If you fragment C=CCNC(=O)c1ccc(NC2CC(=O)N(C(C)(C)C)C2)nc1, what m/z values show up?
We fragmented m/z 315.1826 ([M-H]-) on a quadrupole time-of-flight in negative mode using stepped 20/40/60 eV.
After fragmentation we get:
high: 93.0464, 176.0833, 315.1828
mid: 134.0362
low: 91.0307, 117.0458, 200.0818
Collision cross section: 189.0
